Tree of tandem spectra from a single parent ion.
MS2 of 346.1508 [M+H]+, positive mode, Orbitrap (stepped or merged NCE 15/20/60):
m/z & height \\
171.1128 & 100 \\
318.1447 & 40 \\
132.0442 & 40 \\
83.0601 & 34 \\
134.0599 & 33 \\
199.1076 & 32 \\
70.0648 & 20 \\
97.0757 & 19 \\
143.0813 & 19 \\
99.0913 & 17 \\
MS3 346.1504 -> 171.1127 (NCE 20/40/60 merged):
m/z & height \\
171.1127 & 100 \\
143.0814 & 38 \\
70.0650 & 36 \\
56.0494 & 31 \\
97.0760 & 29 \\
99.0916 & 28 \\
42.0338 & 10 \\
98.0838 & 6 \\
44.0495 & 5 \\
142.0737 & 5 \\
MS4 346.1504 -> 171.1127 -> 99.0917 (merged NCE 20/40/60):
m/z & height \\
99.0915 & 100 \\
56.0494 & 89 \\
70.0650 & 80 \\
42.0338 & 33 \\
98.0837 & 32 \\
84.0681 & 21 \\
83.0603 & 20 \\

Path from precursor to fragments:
C16H20N5O4+ -(C8H5N3O2)-> C8H15N2O2+ -(C3H4O2)-> C5H11N2+
Formula: C16H19N5O4
Smiles: CCOC(=O)N1CCN(C(=O)Cn2nnc3ccccc3c2=O)CC1
